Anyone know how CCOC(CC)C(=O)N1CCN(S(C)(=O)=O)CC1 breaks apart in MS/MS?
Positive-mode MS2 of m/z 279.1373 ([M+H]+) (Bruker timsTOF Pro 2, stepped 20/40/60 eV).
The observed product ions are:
Minor: 86.0832 [C4H10N2+]
Moderate: 85.0760 [C4H9N2+]	113.0709 [C5H9N2O+]	167.0657	191.0484 [C6H11N2O3S+]	233.0966 [C9H17N2O3S+]
Major: 87.0806 [C5H11O+]	165.0698 [C5H13N2O2S+]	279.1381 [C11H23N2O4S+]
CCS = 156.0
